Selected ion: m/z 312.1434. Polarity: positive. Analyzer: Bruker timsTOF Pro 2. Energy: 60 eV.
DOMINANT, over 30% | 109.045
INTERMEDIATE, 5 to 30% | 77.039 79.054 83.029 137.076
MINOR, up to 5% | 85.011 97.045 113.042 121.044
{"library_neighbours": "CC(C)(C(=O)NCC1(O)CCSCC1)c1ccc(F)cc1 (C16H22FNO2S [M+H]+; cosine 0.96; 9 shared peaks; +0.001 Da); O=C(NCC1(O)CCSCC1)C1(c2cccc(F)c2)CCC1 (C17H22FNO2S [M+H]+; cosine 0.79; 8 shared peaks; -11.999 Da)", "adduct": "[M+H]+", "neutral_mass": "311.1355", "formula": "C16H22FNO2S", "groups": "amide, alcohol, thioether, benzene ring, aryl fluoride", "smiles": "CC(C)(C(=O)NCC1(O)CCSCC1)c1cccc(F)c1", "name": "2-(3-fluorophenyl)-N-[(4-hydroxythian-4-yl)methyl]-2-methylpropanamide"}
